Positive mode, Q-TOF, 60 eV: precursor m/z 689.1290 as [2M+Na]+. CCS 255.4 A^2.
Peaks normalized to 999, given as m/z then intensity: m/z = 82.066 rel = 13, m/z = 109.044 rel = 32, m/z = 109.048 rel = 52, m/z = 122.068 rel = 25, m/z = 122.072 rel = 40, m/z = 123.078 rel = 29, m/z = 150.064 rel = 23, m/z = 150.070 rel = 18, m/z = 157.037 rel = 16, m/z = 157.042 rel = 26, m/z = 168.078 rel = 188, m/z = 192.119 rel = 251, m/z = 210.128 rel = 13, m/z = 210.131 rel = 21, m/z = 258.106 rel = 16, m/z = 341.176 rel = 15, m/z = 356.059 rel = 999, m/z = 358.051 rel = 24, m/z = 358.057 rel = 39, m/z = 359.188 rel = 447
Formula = C14H12FN5O2S
Fragments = 356.059 C14H12FN5NaO2S+; 109.044 C7H6F+
Diagnostic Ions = 109.044 = fluorobenzyl
Smiles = O=S(=O)(Nc1nc2ncccn2n1)c1ccc(C2CC2)cc1F
